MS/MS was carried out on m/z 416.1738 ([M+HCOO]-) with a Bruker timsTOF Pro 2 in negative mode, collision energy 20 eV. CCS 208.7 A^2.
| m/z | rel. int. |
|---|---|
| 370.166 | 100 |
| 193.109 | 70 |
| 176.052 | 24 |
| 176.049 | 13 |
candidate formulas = C19H22FN5O2 (-0.4 ppm), C10H24F2N9O2P (-0.7 ppm), C15H31Cl2N3O3 (+3.6 ppm), C14H25N7O3S (+4.4 ppm), C20H31Cl2NO (-7.2 ppm); 54 CHNOPSFCl formulas within 10 ppm
formula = C19H22FN5O2
neutral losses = CH2O2 (formic acid from the adduct) to 370.166
smiles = COc1ccnc(N2CCN(C(=O)NC3CC3c3cccc(F)c3)CC2)n1
